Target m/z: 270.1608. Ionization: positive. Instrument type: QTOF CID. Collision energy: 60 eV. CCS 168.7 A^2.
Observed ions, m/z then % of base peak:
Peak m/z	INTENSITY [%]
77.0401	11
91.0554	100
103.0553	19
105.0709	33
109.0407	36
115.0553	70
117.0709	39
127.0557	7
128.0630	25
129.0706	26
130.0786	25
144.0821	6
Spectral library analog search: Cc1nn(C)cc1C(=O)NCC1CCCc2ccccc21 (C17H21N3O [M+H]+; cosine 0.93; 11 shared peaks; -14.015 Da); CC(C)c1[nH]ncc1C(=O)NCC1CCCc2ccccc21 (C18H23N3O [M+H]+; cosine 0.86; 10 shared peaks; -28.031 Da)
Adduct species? [M+H]+
Candidate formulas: C16H19N3O (+2.6 ppm), C15H24ClNO (-4.2 ppm), C8H23N5O3S (+5.1 ppm), C10H21F2N3O3 (-5.8 ppm), C11H25FNO3P (-7.7 ppm); 12 CHNOPSFCl formulas within 10 ppm
Anyone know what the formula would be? C16H19N3O
Elemental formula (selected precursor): C16H20N3O+
Identify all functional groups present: amide; benzene ring; pyrrolidine; pyrazole
Resolved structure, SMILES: C(=O)(c1ccnn1C)N1CCC(c2ccccc2)C1C
